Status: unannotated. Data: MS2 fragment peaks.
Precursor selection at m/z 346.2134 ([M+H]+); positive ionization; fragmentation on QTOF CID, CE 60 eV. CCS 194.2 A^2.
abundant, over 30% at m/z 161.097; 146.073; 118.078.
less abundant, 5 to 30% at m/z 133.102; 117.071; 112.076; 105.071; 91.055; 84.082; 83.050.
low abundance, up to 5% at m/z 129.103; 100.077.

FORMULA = C19H27N3O3
SMILES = CC(C)(C)c1ccc(C(=O)NCC(=O)N2CC(C)C(C(N)=O)C2)cc1
